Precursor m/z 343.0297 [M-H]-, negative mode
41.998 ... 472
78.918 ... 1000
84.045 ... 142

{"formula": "C13H17BrN2O4", "fragments": "84.045 C4H6NO-, 78.918 Br-, 41.998 CNO-", "smiles": "O=C1CCCN1CC(O)CNC(=O)c1cc(C)c(Br)o1", "instrument": "Orbitrap ID-X", "collision_energy": "60% (normalized)"}
